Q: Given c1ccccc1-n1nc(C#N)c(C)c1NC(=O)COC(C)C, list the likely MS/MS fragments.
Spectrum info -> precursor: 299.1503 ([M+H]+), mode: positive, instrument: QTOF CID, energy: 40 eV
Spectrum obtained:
S, >30%	199.0989 [C11H11N4+]; 184.0866 [C11H10N3+]; 211.0991 [C12H11N4+]; 146.0847
M, 5-30%	130.0661; 157.0774 [C10H9N2+]; 145.0771; 106.0663; 182.0728 [C11H8N3+]; 155.0614 [C10H7N2+]; 183.0796
Ion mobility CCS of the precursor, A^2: 172.9
